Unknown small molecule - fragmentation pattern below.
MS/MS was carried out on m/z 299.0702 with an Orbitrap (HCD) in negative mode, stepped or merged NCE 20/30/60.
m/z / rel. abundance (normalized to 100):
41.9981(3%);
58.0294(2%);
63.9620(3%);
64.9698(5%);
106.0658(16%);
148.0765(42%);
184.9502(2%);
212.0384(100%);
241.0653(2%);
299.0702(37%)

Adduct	[M-H]-
Neutral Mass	300.0780
Precursor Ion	C12H15N2O5S-
Fragments	212.0384 C9H10NO3S-; 148.0765 C9H10NO-; 106.0658 C7H8N-
Diagnostic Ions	41.9981 = cyanate
Formula	C12H16N2O5S
Rdbe	6
Groups	carboxylic acid; amide; sulfonamide; benzene ring
Smiles	CC(=O)Nc1ccc(C)c(S(=O)(=O)N(C)CC(=O)O)c1
